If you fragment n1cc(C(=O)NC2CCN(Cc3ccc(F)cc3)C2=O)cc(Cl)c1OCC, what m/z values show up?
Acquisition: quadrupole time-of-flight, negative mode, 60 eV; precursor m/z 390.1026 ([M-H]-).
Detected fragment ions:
INTENSE (>30%):
127.991
MODERATE (5-30%):
126.982
FAINT (<5%):
170.998	170.995	97.040
Collision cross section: 196.7
